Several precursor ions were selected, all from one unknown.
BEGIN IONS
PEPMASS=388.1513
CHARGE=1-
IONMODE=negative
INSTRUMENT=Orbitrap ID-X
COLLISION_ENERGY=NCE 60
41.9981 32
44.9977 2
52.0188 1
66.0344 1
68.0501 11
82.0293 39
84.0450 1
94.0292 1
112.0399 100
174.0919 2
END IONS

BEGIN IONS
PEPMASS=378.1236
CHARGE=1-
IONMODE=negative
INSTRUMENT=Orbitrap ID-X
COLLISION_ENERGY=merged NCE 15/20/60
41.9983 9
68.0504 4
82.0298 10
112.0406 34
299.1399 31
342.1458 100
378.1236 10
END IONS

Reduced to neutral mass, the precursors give 343.1531 from 388.1513 as [M+HCOO]-; 343.1542 from 378.1236 as [M+Cl]-.
formula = C18H21N3O4
fragments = from the [M+Cl]- precursor, 342.1458 C18H20N3O4-; 41.9983 CNO-
smiles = O=C(NCc1cn(CCO)c(=O)[nH]c1=O)c1ccc2c(c1)CCCC2
